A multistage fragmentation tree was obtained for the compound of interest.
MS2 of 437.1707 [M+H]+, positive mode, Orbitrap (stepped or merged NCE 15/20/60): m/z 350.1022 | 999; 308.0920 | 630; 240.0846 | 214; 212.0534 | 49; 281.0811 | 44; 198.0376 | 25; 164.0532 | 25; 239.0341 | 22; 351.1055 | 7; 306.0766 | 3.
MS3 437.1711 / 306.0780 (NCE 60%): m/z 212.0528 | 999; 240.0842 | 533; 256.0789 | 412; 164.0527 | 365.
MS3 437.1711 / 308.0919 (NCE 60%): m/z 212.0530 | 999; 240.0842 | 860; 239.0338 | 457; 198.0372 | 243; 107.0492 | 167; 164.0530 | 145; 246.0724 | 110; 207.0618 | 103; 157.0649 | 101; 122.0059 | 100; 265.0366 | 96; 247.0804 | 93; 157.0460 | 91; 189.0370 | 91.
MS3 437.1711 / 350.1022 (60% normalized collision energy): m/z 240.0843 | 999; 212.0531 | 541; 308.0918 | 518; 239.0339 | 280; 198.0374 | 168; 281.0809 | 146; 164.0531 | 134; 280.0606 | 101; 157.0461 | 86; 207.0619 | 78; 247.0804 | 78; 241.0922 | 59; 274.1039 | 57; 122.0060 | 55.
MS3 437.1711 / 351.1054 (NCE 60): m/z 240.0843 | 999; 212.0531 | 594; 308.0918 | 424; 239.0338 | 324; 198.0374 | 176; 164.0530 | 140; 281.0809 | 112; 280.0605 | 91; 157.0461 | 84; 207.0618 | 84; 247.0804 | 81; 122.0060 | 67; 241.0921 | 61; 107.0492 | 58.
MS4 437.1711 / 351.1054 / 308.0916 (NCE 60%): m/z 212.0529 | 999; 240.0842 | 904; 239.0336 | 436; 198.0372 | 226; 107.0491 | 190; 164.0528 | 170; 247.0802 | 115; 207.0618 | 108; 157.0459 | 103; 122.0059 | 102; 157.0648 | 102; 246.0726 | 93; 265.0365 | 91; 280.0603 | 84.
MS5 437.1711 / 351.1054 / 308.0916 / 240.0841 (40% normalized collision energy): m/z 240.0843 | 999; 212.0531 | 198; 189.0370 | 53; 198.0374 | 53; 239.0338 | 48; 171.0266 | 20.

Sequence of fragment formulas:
C22H27F2N2O3S+, minus C6H13NO2 gives C16H14F2NOS+
C22H27F2N2O3S+, minus C6H11NO2 gives C16H16F2NOS+
C22H27F2N2O3S+, minus C4H9NO gives C18H18F2NO2S+
Q: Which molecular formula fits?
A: C22H26F2N2O3S
Q: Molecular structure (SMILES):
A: CC(=O)Nc1sc2c(c1C(c1ccc(OC(F)F)cc1)N1CCOCC1)CCCC2
